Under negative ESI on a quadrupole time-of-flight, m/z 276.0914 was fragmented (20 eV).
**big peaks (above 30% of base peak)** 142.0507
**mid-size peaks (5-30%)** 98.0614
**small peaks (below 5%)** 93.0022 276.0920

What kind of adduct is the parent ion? [M-H]-
Mass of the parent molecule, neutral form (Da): 277.0984
Formula: C11H19NO5S
Fragment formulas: 142.0507 C6H8NO3-, 98.0614 C5H8NO-
2D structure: N(C)(C(=O)C1CC1C(=O)O)C(C)CS(=O)(=O)CC
